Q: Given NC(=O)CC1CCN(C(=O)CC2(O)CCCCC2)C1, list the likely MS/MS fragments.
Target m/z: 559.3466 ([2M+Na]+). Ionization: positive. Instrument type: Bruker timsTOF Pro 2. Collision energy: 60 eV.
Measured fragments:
Product m/z	INTENSITY	assignment
151.085	4	C6H12N2NaO+
193.095	20	C8H14N2NaO2+
291.169	100	C14H24N2NaO3+
CCS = 231.7
